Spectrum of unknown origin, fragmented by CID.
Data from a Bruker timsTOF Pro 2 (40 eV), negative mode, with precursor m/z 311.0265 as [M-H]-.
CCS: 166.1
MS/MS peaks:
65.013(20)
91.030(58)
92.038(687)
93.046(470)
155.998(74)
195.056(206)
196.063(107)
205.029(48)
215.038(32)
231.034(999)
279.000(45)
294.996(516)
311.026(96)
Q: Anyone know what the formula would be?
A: C13H13ClN2O3S
Q: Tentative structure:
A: COc1cc(C)c(Cl)cc1S(=O)(=O)Nc1ccncc1
